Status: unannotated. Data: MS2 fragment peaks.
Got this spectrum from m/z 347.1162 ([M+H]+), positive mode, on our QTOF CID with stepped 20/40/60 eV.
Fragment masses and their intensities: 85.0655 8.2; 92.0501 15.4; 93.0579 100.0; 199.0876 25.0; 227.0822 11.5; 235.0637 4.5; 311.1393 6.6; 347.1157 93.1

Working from [M+H]+: M = 347.1162 - 1.0073 = 346.1089 Da.
Taking C18H19ClN2O3 from the 89 candidates at 10 ppm (+1.5 ppm error, RDBE 10).
Annotated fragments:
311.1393 C18H19N2O3+, loss of hydrogen chloride (ClH)
235.0637 C12H12ClN2O+, loss of C6H8O2
227.0822 C13H11N2O2+, loss of C5H9ClO
93.0579 C6H7N+, loss of C12H13ClNO3
92.0501 C6H6N+, loss of C12H14ClNO3
85.0655 C5H9O+, loss of C13H11ClN2O2
Annotation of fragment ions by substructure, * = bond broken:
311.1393 *c1cc(NC(=O)C2OCCC2C)ccc1OCc1cccnc1
235.0637 *Nc1ccc(OCc2cccnc2)c(Cl)c1
227.0822 *C(=O)Nc1ccc(OCc2cccnc2)c(*)c1
93.0579 *Cc1cccnc1
Our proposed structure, CC1CCOC1C(=O)Nc1ccc(OCc2cccnc2)c(Cl)c1, matches the formula C18H19ClN2O3.
